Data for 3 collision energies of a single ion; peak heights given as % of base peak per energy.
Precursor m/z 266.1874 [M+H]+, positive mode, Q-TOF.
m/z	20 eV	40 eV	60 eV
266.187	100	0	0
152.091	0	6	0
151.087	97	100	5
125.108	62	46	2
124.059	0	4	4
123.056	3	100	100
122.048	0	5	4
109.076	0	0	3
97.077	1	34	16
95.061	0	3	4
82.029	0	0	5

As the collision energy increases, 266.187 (C14H24N3O2+) gives way to 123.056 (C6H7N2O+) as the dominant ion.
Question: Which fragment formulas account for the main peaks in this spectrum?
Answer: 151.087 C8H11N2O+, 125.108 C7H13N2+, 123.056 C6H7N2O+, 97.077 C5H9N2+
Question: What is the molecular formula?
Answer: C14H23N3O2
Question: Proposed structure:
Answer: CCn1nc(C)c(C(=O)NCC2CCCOC2)c1C
